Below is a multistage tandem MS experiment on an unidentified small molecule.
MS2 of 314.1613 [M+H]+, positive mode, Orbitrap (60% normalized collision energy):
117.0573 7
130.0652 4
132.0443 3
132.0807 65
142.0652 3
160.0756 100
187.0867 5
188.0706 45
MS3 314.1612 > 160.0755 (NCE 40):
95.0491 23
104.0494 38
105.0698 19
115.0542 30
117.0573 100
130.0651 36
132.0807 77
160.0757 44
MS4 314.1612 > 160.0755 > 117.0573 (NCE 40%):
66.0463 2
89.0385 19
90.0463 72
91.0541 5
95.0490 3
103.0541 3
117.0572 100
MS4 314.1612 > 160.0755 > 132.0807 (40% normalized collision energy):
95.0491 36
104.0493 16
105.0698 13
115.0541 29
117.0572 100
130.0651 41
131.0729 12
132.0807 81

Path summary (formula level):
C16H20N5O2+ -(C6H10N4O)-> C10H10NO+ -(C2H3O)-> C8H7N+
C16H20N5O2+ -(C6H10N4O)-> C10H10NO+ -(CO)-> C9H10N+
formula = C16H19N5O2
smiles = CC(NC(=O)c1ccccc1N1CCCC1=O)c1nncn1C
